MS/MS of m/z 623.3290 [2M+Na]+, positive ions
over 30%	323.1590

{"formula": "C15H20N6O", "precursor_ion": "C30H40N12NaO2+", "instrument": "Bruker timsTOF Pro 2", "collision_energy": "20 eV", "ccs": "253.7"}
